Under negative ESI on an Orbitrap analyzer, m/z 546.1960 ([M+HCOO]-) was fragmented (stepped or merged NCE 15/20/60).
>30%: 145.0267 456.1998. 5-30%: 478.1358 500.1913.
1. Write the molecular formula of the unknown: C25H26F3N5O3
2. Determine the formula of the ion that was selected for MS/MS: C26H27F3N5O5-
3. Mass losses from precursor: CH2O2 (formic acid from the adduct) to 500.1913
4. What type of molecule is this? Benzene and substituted derivatives / Anilides
5. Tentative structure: CN(C)c1nc(Cc2ccc(NC(=O)c3ccc(C(F)(F)F)cc3)cc2)nc(N(C)C)c1CC(=O)O
